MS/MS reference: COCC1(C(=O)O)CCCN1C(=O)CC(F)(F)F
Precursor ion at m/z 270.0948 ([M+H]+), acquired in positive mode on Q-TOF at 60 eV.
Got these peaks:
67.0427 / 141 C4H5N+
68.9947 / 98 CF3+
70.0657 / 68 C4H8N+
80.0503 / 177
82.0659 / 999 C5H8N+
83.0110 / 450 C2H2F3+
85.0649 / 87 C5H9O+
86.0608 / 92 C4H8NO+
90.9996 / 389 C3HF2O+
98.0607 / 66 C5H8NO+
100.0762 / 172 C5H10NO+
104.0331 / 27
110.0214 / 29 C3H3F3N+
110.0601 / 105 C6H8NO+
111.0057 / 525 C3H2F3O+
114.0920 / 345 C6H12NO+
132.0259 / 29 C5H4F2NO+
CCS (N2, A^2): 148.3
